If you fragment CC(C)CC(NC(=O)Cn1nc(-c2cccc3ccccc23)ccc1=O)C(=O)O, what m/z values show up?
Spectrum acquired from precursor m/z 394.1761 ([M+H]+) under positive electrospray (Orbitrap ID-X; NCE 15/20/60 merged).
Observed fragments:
(263.0813 1.00) / (235.0866 0.31) / (207.0917 0.24) / (169.0523 0.17) / (180.0808 0.14) / (156.0807 0.07) / (190.0651 0.06) / (206.0839 0.05) / (217.0762 0.03) / (193.0887 0.03) / (195.0679 0.03) / (165.0700 0.02)
